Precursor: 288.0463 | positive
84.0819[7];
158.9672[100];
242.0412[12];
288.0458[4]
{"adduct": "[M+H]+", "formula": "C12H14ClNO3S", "groups": "carboxylic acid; amide; piperidine; thiophene; aryl chloride", "smiles": "Cc1csc(C(=O)N2CCCCC2C(=O)O)c1Cl", "instrument": "Bruker timsTOF Pro 2", "collision_energy": "20 eV", "ccs": "157.6"}
